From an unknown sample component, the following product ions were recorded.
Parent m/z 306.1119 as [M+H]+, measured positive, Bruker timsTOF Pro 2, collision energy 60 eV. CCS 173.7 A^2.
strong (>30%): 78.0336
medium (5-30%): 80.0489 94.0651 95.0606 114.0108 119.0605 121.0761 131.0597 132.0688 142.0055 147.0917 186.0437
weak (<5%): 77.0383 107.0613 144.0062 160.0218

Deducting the [M+H]+ adduct from the precursor gives 306.1119 - 1.0073 = 305.1046 Da.
Taking C14H16ClN5O from the 50 candidates at 10 ppm (+0.9 ppm error, RDBE 9).
Breaking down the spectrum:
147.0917 C9H11N2+, loss of C5H6ClN3O
132.0688 C8H8N2+, loss of C6H9ClN3O
131.0597 C8H7N2+, loss of C6H10ClN3O
121.0761 C7H9N2+, loss of C7H8ClN3O
119.0605 C7H7N2+, loss of C7H10ClN3O
95.0606 C5H7N2+, loss of C9H10ClN3O
80.0489 C5H6N+, loss of C9H11ClN4O
78.0336 C5H4N+, loss of C9H13ClN4O
Output: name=4-chloro-2-methyl-5-[4-(pyridin-2-yl)piperazin-1-yl]-2,3-dihydropyridazin-3-one; formula=C14H16ClN5O; smiles=Cn1ncc(N2CCN(c3ccccn3)CC2)c(Cl)c1=O
